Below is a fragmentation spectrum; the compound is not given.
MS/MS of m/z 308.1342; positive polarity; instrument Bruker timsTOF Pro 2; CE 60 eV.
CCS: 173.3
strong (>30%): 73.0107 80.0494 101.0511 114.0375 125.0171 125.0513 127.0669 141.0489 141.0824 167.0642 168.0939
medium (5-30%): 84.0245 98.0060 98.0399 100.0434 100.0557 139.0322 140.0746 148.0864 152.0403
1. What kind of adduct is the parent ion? [M+H]+
2. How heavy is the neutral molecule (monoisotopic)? 307.1267
3. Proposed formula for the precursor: C14H19FN5S+
4. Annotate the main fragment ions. 168.0939 C8H11FN3+, 167.0642 C8H11N2S+, 148.0864 C8H10N3+, 141.0489 C6H9N2S+, 139.0322 C6H7N2S+, 127.0669 C6H8FN2+, 125.0513 C6H6FN2+, 125.0171 C5H5N2S+
5. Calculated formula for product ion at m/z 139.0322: C6H7N2S+
6. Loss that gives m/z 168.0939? C6H8N2S
7. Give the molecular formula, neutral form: C14H18FN5S
8. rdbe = 8
9. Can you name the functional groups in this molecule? aniline nitrogen, piperazine, thiazole, pyrimidine, aryl fluoride
10. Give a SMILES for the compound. N1(c2nc(C)nc(C)c2F)CCN(c2nc(C)cs2)CC1
